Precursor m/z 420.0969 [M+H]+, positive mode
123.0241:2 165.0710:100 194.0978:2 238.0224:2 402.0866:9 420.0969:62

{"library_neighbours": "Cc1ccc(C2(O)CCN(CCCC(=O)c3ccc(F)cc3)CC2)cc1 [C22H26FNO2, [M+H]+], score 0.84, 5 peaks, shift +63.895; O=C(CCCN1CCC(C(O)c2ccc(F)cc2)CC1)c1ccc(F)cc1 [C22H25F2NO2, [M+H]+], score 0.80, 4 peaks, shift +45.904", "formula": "C21H23BrFNO2", "fragments": "402.0866 C21H22BrFNO+; 165.0710 C10H10FO+", "class": "Carbonyl compounds", "smiles": "O=C(CCCN1CCC(O)(c2ccc(Br)cc2)CC1)c1ccc(F)cc1", "name": "bromperidol", "instrument": "Orbitrap ID-X", "collision_energy": "20% (normalized)"}
